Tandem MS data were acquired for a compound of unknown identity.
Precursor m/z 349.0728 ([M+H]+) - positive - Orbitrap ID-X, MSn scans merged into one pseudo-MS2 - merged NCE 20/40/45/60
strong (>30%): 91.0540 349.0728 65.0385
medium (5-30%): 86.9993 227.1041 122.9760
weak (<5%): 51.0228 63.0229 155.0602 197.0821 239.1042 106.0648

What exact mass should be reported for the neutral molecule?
348.0657
Formula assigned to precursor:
C15H15Cl2N6+
Identify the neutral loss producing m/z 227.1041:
C4H4Cl2
What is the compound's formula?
C15H14Cl2N6
Sum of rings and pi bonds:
11
functional_groups:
benzene ring, pyrimidine
Report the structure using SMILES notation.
ClC1(Cl)CC1CNc1ncnc2c1nnn2Cc1ccccc1
